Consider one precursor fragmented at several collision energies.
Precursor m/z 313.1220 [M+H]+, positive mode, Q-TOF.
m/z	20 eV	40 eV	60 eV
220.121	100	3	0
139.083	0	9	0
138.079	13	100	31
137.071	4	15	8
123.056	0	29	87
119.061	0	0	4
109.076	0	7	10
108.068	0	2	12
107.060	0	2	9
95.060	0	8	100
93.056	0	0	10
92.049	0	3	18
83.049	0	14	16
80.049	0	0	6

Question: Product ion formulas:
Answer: 220.121 C12H16N2O2+; 138.079 C7H10N2O+; 137.071 C7H9N2O+; 108.068 C6H8N2+; 92.049 C6H6N+; 83.049 C5H7O+
Question: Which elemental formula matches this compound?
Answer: C14H20N2O4S
Question: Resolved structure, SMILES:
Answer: CCS(=O)(=O)Nc1ccc(NC(=O)C2CC2C)cc1OC
